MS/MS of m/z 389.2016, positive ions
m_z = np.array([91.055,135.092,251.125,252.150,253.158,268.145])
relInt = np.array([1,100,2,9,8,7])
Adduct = [M+H]+
Neutral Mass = 388.1933
Formula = C20H28N4O2S
Fragments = 252.150 C16H18N3+, 135.092 C8H11N2+
Groups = aniline nitrogen; sulfonamide; benzene ring; pyrazole
Smiles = CCN(CC)S(=O)(=O)c1ccc2c(c1)CCN2Cc1cc2n(n1)CCCC2
Instrument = Bruker timsTOF Pro 2
Collision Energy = 40 eV
Ccs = 202.5
